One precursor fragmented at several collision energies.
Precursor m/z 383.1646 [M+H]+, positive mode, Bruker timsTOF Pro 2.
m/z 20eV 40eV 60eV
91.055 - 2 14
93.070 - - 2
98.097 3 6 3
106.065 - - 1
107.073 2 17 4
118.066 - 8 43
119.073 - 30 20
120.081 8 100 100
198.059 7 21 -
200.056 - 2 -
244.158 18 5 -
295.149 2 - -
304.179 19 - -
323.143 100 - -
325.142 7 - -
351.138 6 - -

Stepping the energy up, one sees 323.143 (C16H23N2O3S+) lose its lead to 120.081 (C8H10N+).
Annotate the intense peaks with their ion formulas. 323.143 C16H23N2O3S+, 304.179 C17H24N2O3+, 198.059 C9H12NO2S+, 120.081 C8H10N+, 119.073 C8H9N+, 118.066 C8H8N+, 107.073 C7H9N+, 91.055 C7H7+. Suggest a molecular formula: C18H26N2O5S. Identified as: methyl 1-{2-[N-(2-methylphenyl)methanesulfonamido]acetamido}cyclohexane-1-carboxylate. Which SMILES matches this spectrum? N(CC(=O)NC1(C(=O)OC)CCCCC1)(c1ccccc1C)S(C)(=O)=O.
